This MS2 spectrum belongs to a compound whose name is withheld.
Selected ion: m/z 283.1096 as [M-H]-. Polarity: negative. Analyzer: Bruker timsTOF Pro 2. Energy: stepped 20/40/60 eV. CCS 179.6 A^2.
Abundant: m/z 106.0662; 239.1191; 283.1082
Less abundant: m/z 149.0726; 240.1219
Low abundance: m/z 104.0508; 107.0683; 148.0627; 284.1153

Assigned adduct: [M-H]-. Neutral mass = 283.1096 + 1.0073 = 284.1169 Da.
Mass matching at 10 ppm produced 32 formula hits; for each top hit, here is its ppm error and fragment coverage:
C13H17FN2O4 -1.3 ppm, 94%
C7H18FN6O3P +2.4 ppm, 92%
C16H16N2O3 +2.8 ppm, 94%
C10H17N6O2P +6.4 ppm, 95%
C9H13FN8O2 +8.2 ppm, 95%
Fragment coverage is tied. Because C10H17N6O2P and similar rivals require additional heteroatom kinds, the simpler C16H16N2O3 is chosen (+2.8 ppm; RDBE 10).
Main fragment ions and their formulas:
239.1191 C15H15N2O-, loss of carbon dioxide (CO2)
149.0726 C8H9N2O-, loss of C8H6O2
106.0662 C7H8N-, loss of C9H7NO3
Best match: Cc1ccc(C(=O)NCc2cccc(C(=O)O)c2)c(C)n1 [C16H16N2O3]
